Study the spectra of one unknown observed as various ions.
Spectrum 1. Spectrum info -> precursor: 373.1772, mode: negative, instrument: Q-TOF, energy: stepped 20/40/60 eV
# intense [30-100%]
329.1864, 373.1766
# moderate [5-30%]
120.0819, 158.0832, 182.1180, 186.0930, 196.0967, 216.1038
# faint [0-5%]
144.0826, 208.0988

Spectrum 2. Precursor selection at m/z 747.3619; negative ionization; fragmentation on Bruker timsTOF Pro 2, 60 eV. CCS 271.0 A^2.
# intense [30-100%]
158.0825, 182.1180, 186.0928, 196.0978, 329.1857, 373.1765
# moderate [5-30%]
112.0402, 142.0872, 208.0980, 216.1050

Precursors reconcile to 374.1845 from 373.1772 as [M-H]-; 374.1846 from 747.3619 as [2M-H]-.
Composition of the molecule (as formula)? C20H26N2O5. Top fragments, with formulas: from the [2M-H]- precursor, 373.1765 C20H25N2O5-, 329.1857 C19H25N2O3-, 196.0978 C10H14NO3-, 186.0928 C12H12NO-, 182.1180 C10H16NO2-. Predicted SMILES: Cc1cccc(N2CC(C(=O)N(CC(=O)O)C3CCOCC3)CC2=O)c1C. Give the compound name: 2-{1-[1-(2,3-dimethylphenyl)-5-oxopyrrolidin-3-yl]-N-(oxan-4-yl)formamido}acetic acid.
